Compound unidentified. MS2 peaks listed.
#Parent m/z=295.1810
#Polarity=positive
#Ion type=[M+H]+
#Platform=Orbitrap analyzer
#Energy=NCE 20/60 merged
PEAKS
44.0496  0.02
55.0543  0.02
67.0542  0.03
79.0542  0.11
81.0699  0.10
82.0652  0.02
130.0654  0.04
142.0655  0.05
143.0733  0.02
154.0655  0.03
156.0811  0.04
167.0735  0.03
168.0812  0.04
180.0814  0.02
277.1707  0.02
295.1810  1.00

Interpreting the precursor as [M+H]+ gives M = 295.1810 - 1.0073, i.e. 294.1737 Da.
Against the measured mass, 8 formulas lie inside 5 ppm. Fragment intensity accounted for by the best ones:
C19H22N2O +1.7 ppm, 100%
C16H23FN2O2 -2.2 ppm, 61%
C9H20F2N8O +3.1 ppm, 77%
C9H23FN8S -4.5 ppm, 69%
Note: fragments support C19H22N2O best. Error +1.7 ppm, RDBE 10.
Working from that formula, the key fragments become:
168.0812 C12H10N+, loss of C7H13NO
156.0811 C11H10N+, loss of C8H13NO
142.0655 C10H8N+, loss of C9H15NO
130.0654 C9H8N+, loss of C10H15NO
81.0699 C6H9+, loss of C13H14N2O
79.0542 C6H7+, loss of C13H16N2O
Product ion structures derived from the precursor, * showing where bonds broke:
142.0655 *C(*)c1ccnc2ccccc12
130.0654 *c1ccnc2ccccc12
The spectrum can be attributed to cinchonine, C19H22N2O, C=CC1CN2CCC1CC2C(O)c1ccnc2ccccc12.
Predicted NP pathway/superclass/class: Alkaloids / Tryptophan alkaloids
